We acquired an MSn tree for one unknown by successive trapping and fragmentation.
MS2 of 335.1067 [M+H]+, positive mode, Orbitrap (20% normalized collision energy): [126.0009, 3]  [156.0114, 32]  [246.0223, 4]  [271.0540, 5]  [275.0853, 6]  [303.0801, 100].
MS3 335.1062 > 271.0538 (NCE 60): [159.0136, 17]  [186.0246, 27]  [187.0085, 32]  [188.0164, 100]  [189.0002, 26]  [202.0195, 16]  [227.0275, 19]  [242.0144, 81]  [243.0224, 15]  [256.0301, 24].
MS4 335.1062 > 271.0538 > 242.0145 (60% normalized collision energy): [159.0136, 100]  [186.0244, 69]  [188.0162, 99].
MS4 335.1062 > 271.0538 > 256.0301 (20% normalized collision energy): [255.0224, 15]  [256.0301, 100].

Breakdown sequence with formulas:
C16H19N2O4S+ -(C2H8O2)-> C14H11N2O2S+ -(C2H5)-> C12H6N2O2S+
C16H19N2O4S+ -(C2H8O2)-> C14H11N2O2S+ -(CH3)-> C13H8N2O2S+
FORMULA	C16H18N2O4S
SMILES	n1csc(C(=O)N2CC(C)Oc3ccc(OC)cc32)c1COC
